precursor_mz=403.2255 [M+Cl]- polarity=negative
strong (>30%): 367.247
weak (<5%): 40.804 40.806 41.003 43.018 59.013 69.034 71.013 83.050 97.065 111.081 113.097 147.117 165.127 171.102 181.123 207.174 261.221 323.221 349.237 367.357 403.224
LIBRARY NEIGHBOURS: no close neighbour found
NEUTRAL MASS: 368.2563
FORMULA: C21H36O5
FRAGMENTS: 367.247 C21H35O5-
DIAGNOSTIC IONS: 59.013 = acetate or sugar cross-ring ion
RDBE: 4
SMILES: C(CC=CCC1C(O)CC(O)C1C=CC(C)(O)CCCCC)CC(=O)O
NAME: Carboprost
INSTRUMENT: Orbitrap ID-X
COLLISION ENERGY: merged NCE 15/20/60
